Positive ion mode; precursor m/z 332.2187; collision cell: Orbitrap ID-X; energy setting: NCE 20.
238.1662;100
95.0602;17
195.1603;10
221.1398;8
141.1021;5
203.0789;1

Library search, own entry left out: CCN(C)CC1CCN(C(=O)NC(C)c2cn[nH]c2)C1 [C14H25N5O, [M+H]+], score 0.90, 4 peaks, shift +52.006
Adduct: [M+H]+
MolecularFormula: C16H25N7O
Calculated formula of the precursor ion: C16H26N7O+
Enter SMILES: Cc1nc(C)n(CC2CCCN(C(=O)NC(C)c3cn[nH]c3)C2)n1
